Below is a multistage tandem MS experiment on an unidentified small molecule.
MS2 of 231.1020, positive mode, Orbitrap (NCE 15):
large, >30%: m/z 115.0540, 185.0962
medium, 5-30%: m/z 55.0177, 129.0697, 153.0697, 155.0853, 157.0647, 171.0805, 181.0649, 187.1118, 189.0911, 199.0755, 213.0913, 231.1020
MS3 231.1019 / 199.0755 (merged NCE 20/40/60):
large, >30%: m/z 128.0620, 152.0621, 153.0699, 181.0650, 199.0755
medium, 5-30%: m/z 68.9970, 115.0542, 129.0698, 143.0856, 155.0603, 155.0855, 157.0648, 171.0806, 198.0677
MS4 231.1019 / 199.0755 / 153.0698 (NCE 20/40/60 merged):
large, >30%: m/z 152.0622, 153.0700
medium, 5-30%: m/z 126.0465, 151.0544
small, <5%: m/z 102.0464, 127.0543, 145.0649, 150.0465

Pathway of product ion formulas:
C14H15O3+, minus CH4O gives C13H11O2+, minus CH2O2 gives C12H9+
{"adduct": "[M+H]+", "formula": "C14H14O3", "class": "Phenylpropanoids and polyketides > Kavalactones", "smiles": "COC1=CC(=O)OC(C=Cc2ccccc2)C1", "name": "Kawain"}
